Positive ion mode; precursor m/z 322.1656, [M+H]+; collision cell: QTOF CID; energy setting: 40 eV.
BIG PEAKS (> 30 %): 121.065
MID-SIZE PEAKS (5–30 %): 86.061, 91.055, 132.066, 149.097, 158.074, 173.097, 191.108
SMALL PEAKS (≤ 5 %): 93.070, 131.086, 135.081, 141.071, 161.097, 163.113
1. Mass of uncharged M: 321.1576
2. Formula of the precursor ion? C17H24NO5+
3. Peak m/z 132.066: C5H10NO3+
4. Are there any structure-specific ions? 91.055 = benzyl/tropylium
5. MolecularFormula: C17H23NO5
6. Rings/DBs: 7
7. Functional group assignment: carboxylic acid, amide, methoxy, benzene ring, morpholine
8. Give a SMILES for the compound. COc1ccccc1CC(C)CC(=O)N1CCOCC1C(=O)O
